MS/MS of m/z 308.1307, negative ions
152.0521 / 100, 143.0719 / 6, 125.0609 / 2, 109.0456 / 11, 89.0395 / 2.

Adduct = [M-H]-
Formula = C16H20FNO4
Fragments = 152.0521 C8H7FNO-, 143.0719 C7H11O3-, 109.0456 C7H6F-
Smiles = Cc1cc(F)cc(C(=O)NCC(C(=O)O)C2CCOCC2)c1
Instrument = Bruker timsTOF Pro 2
Collision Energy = 40 eV
Ccs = 176.7
